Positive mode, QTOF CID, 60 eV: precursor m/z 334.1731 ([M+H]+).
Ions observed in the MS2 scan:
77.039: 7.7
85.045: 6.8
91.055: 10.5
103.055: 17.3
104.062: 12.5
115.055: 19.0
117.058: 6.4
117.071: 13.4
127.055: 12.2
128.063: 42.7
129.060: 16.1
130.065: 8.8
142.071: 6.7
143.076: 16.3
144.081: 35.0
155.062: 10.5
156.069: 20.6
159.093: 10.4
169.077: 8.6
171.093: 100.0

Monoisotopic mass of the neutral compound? 333.1653
Suggest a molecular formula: C18H21F2N3O
Ring/double-bond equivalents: 9
functional_groups: amide, benzene ring, pyrazole
Report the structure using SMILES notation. Cc1cc(-n2cccn2)ccc1CNC(=O)CC1CCC(F)(F)C1
Which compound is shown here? 2-(3,3-difluorocyclopentyl)-N-{[2-methyl-4-(1H-pyrazol-1-yl)phenyl]methyl}acetamide
